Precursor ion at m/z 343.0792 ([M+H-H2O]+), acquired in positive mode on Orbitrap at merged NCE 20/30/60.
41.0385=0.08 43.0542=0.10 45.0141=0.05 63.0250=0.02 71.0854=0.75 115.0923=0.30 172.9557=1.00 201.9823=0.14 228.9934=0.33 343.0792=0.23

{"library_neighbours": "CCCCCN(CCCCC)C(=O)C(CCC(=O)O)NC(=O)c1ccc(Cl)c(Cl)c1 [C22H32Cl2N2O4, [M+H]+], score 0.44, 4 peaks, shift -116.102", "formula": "C14H19BCl2N2O4", "class": "Benzenoids > Benzene and substituted derivatives > Benzoic acids and derivatives", "groups": "amide, benzene ring, aryl chloride", "smiles": "CC(C)CC(NC(=O)CNC(=O)c1cc(Cl)ccc1Cl)B(O)O", "name": "Ixazomib"}
